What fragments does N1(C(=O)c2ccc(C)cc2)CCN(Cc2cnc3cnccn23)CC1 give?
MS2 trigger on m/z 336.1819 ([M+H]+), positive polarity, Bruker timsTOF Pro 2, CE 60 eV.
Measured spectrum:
Peak: 78.034 / 3 = C5H4N+ | Peak: 79.030 / 16 | Peak: 91.055 / 21 = C7H7+ | Peak: 105.045 / 7 = C6H5N2+ | Peak: 106.041 / 5 | Peak: 119.050 / 22 = C8H7O+ | Peak: 132.057 / 100 = C7H6N3+
CCS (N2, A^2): 191.0
